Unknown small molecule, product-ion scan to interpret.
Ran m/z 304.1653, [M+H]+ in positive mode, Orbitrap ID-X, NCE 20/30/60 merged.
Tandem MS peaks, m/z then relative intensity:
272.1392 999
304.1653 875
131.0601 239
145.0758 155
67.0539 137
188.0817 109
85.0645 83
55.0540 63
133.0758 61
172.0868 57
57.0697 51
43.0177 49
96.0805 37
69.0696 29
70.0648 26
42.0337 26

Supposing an [M+H]+ ion, M works out to 304.1653 - 1.0073 = 303.1580 Da.
Got 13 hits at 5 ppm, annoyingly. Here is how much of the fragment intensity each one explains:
C16H21N3O3 -0.9 ppm, 100%
C12H25F3NO2P +1.7 ppm, 63%
C11H22ClN7O +1.9 ppm, 71%
C9H21N9OS -3.1 ppm, 74%
Peak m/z 188.0817 is consistent with C10H10N3O+, a subformula of C16H21N3O3 but not of C9H21N9OS.
Formula C16H21N3O3 matches the most product ion signal (-0.9 ppm, 8 rings plus double bonds).
Proposed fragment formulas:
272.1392 C15H18N3O2+, loss of methanol (CH4O)
188.0817 C10H10N3O+, loss of C6H12O2
145.0758 C9H9N2+, loss of C7H13NO3
131.0601 C8H7N2+, loss of C8H15NO3
67.0539 C5H7+, loss of C11H15N3O3
Solution: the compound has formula C16H21N3O3 and SMILES COCc1nc2ccccc2n1CC(=O)NCC1CCCO1.
